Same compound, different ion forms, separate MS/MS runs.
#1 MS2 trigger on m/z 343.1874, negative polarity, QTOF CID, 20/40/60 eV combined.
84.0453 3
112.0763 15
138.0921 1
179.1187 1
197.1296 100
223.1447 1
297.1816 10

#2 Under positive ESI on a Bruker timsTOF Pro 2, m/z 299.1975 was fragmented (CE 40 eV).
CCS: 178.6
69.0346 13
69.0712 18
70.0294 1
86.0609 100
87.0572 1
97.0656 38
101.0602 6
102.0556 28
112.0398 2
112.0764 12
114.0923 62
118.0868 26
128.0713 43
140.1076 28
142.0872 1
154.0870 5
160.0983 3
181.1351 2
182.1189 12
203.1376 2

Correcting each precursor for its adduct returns 298.1892 from 343.1874 as [M+HCOO]-; 298.1902 from 299.1975 as [M+H]+.
1. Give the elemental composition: C15H26N2O4
2. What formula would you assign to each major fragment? from the [M+H]+ precursor, 140.1076 C8H14NO+; 128.0713 C6H10NO2+; 114.0923 C6H12NO+; 97.0656 C6H9O+; 86.0609 C4H8NO+
3. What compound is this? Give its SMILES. COC(=O)CC(C)NC(=O)CC(C)NC(=O)C1CCCC1
